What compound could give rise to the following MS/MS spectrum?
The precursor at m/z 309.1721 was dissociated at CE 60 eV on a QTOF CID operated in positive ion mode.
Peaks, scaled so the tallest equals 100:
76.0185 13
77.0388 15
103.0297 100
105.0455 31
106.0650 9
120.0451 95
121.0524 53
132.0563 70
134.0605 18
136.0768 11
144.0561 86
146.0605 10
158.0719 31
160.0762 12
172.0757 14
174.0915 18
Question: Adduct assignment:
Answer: [M+H]+
Question: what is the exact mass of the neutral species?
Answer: 308.1637
Question: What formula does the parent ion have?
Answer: C18H21N4O+
Question: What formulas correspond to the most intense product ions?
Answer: 174.0915 C11H12NO+, 158.0719 C9H8N3+, 144.0561 C8H6N3+, 134.0605 C8H8NO+, 132.0563 C7H6N3+, 120.0451 C7H6NO+, 105.0455 C6H5N2+, 103.0297 C6H3N2+
Question: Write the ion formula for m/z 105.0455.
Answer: C6H5N2+
Question: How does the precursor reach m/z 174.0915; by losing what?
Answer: C7H9N3
Question: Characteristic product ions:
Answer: 77.0388 = phenyl
Question: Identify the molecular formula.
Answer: C18H20N4O
Question: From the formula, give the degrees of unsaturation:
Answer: 11
Question: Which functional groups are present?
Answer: methoxy, aniline nitrogen, nitrile, benzene ring, pyridine, pyrrolidine
Question: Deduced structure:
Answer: COc1ccccc1N1CCC(CNc2cc(C#N)ccn2)C1
